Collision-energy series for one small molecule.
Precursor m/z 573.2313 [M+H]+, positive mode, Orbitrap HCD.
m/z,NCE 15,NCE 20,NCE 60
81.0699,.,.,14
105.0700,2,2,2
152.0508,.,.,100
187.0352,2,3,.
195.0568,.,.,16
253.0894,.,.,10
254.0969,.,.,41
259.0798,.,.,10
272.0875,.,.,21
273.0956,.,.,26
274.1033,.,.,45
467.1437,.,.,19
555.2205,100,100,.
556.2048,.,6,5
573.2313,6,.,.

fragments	555.2205 C32H29F2N4O3+; 195.0568 C9H8FN2O2+; 81.0699 C6H9+
formula	C32H30F2N4O4
smiles	Cc1c(-c2c(F)cc(C(N)=O)c3[nH]c4c(c23)CCC(C(C)(C)O)C4)cccc1-n1c(=O)c2cccc(F)c2n(C)c1=O
